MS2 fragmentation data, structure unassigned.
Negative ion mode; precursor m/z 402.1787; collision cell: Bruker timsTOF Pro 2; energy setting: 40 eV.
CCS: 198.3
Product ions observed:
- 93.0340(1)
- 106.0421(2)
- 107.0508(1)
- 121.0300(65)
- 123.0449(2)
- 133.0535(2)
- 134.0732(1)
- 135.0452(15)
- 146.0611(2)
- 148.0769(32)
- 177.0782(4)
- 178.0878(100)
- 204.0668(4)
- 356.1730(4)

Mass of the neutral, [M+HCOO]- basis: 402.1787 - 44.9982 = 357.1805 Da
Formula: C18H23N5O3, +1.1 ppm, RDBE 10 (one of 46 candidates at 10 ppm).
MS2 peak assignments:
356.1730 C18H22N5O3-, loss of formic acid from the adduct (CH2O2)
204.0668 C11H10NO3-, loss of C8H14N4O2
178.0878 C10H12NO2-, loss of C9H12N4O3
177.0782 C8H9N4O-, loss of C11H15NO4
148.0769 C9H10NO-, loss of C10H14N4O4
135.0452 C8H7O2-, loss of C11H17N5O3
121.0300 C7H5O2-, loss of C12H19N5O3
So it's Cc1nc2n(n1)CC(NC(=O)N1CCOC(c3cccc(O)c3)C1)CC2, which fits C18H23N5O3.
Chiral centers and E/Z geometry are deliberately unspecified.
